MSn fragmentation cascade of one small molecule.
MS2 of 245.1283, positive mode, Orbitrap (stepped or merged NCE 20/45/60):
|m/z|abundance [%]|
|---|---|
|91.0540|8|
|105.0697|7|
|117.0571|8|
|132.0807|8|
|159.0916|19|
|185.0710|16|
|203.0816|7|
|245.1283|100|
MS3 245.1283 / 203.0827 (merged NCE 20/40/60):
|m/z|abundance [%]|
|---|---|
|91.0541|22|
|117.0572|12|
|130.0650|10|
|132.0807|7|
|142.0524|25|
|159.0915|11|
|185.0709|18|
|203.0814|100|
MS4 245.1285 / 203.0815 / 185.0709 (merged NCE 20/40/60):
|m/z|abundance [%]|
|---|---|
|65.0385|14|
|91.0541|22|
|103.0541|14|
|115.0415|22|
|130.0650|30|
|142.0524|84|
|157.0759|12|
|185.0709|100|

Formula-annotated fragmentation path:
C14H17N2O2+, minus C3H6 gives C11H11N2O2+, minus H2O gives C11H9N2O+
1. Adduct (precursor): [M+H]+
2. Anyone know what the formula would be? C14H16N2O2
3. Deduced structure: Cc1ccc(-n2ncc(C(=O)O)c2C(C)C)cc1
